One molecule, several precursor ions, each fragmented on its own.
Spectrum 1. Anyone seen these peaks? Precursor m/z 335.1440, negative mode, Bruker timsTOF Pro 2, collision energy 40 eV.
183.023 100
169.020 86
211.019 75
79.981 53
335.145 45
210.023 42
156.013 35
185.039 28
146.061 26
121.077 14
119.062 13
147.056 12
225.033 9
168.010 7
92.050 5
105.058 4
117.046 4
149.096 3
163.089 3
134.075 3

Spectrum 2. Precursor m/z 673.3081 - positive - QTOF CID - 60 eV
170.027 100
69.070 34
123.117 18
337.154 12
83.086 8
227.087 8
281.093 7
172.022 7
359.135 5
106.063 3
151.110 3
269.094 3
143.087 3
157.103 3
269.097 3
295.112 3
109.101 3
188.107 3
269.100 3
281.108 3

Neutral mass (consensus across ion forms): 336.1513 from 335.1440 as [M-H]-; 336.1504 from 673.3081 as [2M+H]+
Deduce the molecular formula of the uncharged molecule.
C17H24N2O3S
Assigned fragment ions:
from the [M-H]- precursor, 210.023 C9H8NO3S-, 183.023 C7H7N2O2S-, 169.020 C7H7NO2S-, 156.013 C6H6NO2S-, 79.981 H2NO2S-
Canonical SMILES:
C(=C(C)C)C1C(C(=O)NCc2cccc(S(N)(=O)=O)c2)C1(C)C
